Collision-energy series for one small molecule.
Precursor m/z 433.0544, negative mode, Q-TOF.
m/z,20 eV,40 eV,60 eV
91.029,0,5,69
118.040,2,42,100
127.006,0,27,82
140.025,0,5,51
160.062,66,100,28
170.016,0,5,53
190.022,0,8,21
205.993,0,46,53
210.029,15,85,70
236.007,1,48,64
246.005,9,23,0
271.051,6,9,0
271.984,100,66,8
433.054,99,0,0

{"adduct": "[M-H]-", "formula": "C17H10ClF3N8O", "smiles": "O=C(Nc1ccc(-n2cncn2)nc1)c1cnn(-c2ncccc2Cl)c1C(F)(F)F"}
